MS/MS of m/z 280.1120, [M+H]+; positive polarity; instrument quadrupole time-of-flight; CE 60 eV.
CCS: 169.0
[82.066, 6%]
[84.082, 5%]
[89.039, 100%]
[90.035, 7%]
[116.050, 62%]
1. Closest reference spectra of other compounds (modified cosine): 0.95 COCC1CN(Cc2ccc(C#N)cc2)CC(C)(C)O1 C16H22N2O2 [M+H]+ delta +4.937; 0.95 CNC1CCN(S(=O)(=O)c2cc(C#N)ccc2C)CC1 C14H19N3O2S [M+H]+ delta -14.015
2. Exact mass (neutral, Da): 279.1041
3. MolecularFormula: C13H17N3O2S
4. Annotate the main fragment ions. 116.050 C8H6N+, 89.039 C7H5+, 82.066 C5H8N+
5. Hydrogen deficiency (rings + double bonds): 7
6. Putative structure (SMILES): Cc1cc(C#N)ccc1S(=O)(=O)N1CCCC1CN
